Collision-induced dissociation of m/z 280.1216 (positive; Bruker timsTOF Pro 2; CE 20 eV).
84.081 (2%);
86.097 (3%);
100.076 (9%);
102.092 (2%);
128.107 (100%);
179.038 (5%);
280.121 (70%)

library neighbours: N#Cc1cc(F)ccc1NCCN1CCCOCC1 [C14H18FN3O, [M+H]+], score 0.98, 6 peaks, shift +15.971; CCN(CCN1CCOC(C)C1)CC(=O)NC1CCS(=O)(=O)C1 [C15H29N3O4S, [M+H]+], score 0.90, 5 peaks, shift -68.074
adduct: [M+H]+
formula: C14H18ClN3O
name: 4-chloro-2-{[2-(1,4-oxazepan-4-yl)ethyl]amino}benzonitrile
smiles: C1CCN(CCNc2cc(Cl)ccc2C#N)CCO1
